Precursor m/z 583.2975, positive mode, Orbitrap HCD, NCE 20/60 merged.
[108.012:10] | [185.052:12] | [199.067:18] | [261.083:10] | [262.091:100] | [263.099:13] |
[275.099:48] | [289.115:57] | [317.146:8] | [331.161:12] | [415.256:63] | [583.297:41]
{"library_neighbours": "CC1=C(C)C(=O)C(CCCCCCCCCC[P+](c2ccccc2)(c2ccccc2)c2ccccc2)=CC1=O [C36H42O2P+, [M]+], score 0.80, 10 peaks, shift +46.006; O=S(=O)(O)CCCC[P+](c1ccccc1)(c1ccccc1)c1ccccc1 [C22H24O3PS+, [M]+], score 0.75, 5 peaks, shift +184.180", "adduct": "[M]+", "formula": "C37H44O4P+", "precursor_ion": "C37H44O4P+", "groups": "ester, phenol, methoxy, benzene ring, long alkyl chain", "smiles": "C(=O)(OCCCCCCCCCCC[P+](c1ccccc1)(c1ccccc1)c1ccccc1)c1ccc(O)c(OC)c1"}
